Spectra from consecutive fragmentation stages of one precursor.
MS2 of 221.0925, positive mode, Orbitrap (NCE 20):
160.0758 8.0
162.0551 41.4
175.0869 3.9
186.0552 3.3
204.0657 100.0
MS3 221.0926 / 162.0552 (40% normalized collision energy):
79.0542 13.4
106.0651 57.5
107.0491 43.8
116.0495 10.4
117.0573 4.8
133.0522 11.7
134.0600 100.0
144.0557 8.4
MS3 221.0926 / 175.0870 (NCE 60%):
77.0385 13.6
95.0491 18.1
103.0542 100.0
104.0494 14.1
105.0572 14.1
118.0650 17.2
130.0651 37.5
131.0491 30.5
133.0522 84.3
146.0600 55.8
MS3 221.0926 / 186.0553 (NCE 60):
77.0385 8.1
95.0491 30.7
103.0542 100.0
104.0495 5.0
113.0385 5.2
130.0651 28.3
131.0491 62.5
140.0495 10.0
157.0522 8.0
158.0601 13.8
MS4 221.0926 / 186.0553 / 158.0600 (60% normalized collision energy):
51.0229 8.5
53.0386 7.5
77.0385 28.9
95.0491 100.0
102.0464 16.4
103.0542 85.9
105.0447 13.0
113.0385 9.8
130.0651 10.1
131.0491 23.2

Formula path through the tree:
C11H13N2O3+, minus C2H5NO gives C9H8NO2+
C11H13N2O3+, minus CH2O2 gives C10H11N2O+
C11H13N2O3+, minus H5NO gives C11H8NO2+, minus CO gives C10H8NO+
- Adduct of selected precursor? [M+H]+
- Which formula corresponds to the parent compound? C11H12N2O3
- Pathway, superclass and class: Amino acids and Peptides / Small peptides / Aminoacids
- What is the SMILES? NC(Cc1c[nH]c2ccc(O)cc12)C(=O)O
- Which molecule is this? 5-hydroxy-L-tryptophan
- Known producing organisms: Homo sapiens
